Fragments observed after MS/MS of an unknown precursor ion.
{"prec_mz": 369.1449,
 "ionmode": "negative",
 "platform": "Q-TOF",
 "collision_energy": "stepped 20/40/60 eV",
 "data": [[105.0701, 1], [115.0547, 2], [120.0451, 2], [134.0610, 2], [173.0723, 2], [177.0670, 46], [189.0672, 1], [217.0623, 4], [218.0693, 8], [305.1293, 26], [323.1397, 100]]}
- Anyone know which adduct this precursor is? [M+HCOO]-
- What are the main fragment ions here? 323.1397 C19H19N2O3-, 305.1293 C19H17N2O2-, 177.0670 C9H9N2O2-
- Formula: C19H20N2O3
- Which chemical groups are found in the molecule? amide, alcohol, benzene ring
- Can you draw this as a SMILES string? CNC(=O)c1cccc(C(=O)NCC2(O)Cc3ccccc3C2)c1
